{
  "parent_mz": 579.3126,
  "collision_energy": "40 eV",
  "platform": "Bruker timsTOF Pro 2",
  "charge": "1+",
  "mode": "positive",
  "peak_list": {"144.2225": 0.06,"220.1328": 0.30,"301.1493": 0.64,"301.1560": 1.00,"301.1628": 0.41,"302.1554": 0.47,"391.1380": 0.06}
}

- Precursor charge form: [2M+Na]+
- Identify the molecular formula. C15H22N2O3
- Structure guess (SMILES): C(N)(=O)CC1CCCN1CCOc1ccc(OC)cc1
